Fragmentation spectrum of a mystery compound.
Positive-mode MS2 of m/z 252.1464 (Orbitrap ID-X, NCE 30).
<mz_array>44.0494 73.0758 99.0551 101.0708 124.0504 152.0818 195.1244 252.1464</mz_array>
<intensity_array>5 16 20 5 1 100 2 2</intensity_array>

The [M+H]+ assignment implies a neutral mass of 252.1464 - 1.0073 = 251.1391 Da.
At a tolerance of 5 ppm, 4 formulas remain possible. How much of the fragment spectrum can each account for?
C8H18FN5O3 -1.0 ppm, 32%
C9H22N3O3P -3.0 ppm, 30%
C11H17N5O2 +3.6 ppm, 100%
C10H22ClN3O2 -3.7 ppm, 17%
Fragment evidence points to C11H17N5O2; deviation +3.6 ppm, 6 rings plus double bonds.
Main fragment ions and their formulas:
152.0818 C7H10N3O+, loss of C4H8N2O
101.0708 C4H9N2O+, loss of C7H9N3O
99.0551 C4H7N2O+, loss of C7H11N3O
73.0758 C3H9N2+, loss of C8H9N3O2
44.0494 C2H6N+, loss of C9H12N4O2
Correct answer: O=C1CN(C(=O)Nc2cn(C)nc2CC)CCN1 with formula C11H17N5O2
